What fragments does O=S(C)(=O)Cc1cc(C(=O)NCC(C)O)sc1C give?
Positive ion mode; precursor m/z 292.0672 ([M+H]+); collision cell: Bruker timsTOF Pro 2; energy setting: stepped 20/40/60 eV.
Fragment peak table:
109.0111	12
110.0190	50
137.0063	24
138.0138	31
212.0751	9
216.9998	100
274.0574	6
292.0685	6
